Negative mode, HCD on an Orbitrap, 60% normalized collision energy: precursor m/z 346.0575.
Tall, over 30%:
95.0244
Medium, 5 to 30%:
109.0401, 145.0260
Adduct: [M+Cl]-
Candidate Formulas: C14H12F3N3O2 (-0.2 ppm), C12H9N9O2 (+0.6 ppm), C12H17N5OS2 (+2.1 ppm); 27 CHNOPSFCl formulas within 5 ppm
Formula: C14H12F3N3O2
Fragments: 109.0401 C5H5N2O-
Rdbe: 9
Name: 2-METHOXY-N-{[4-(TRIFLUOROMETHYL)PHENYL]METHYL}PYRIMIDINE-5-CARBOXAMIDE
Smiles: COc1ncc(C(=O)NCc2ccc(C(F)(F)F)cc2)cn1
